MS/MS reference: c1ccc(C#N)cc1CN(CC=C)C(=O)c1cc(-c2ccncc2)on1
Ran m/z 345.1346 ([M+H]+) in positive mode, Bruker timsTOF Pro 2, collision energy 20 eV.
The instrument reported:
- Low [0-5%]: 106.029,118.053 [C7H6N2+],304.095 [C17H12N4O2+]
- Mid [5-30%]: 79.042 [C5H5N+],107.037,116.050 [C8H6N+],124.040,173.035 [C9H5N2O2+],199.087 [C12H11N2O+],213.066 [C12H9N2O2+],238.098 [C14H12N3O+],288.077 [C17H10N3O2+]
- High [30-100%]: 146.048 [C8H6N2O+],187.087,262.098 [C16H12N3O+],345.135 [C20H17N4O2+]
